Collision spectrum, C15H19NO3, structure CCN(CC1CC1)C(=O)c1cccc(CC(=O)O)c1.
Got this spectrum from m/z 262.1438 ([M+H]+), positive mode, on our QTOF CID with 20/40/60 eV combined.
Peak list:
163.0404 (100);
262.1443 (58);
208.0975 (23);
77.0396 (13);
89.0395 (13);
79.0553 (12);
135.0450 (11);
162.0924 (7);
119.0501 (6);
91.0552 (5);
107.0501 (5);
162.0559 (3);
190.0876 (2)
